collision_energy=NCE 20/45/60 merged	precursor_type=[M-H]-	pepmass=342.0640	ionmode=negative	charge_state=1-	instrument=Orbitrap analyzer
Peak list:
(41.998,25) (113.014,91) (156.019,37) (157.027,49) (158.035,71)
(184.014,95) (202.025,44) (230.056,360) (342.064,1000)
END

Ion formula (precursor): C17H13ClN3O3-
Deduce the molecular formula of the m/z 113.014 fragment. C7HN2-
Composition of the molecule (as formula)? C17H14ClN3O3
What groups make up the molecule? ester; amide; benzene ring; pyridine; pyrazole; aryl chloride
Inferred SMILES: CCOC(=O)c1cnn2ccc(NC(=O)c3ccccc3Cl)cc12
